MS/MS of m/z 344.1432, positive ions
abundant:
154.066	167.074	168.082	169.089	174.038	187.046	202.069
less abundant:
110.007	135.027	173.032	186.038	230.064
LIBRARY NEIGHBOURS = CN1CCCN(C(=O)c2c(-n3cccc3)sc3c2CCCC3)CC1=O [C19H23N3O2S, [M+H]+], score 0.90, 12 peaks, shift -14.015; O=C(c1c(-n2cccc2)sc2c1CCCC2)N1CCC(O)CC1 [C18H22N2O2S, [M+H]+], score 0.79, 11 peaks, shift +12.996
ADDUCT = [M+H]+
FORMULA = C18H21N3O2S
FRAGMENTS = 202.069 C12H12NS+; 187.046 C11H9NS+; 174.038 C10H8NS+
GROUPS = amide; lactam; thiophene
SMILES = O=C1CCN(C(=O)c2c(-n3cccc3)sc3c2CCCC3)CCN1
NAME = 1-[2-(1H-pyrrol-1-yl)-4,5,6,7-tetrahydro-1-benzothiophene-3-carbonyl]-1,4-diazepan-5-one
INSTRUMENT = Bruker timsTOF Pro 2
COLLISION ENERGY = 60 eV
CCS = 173.9
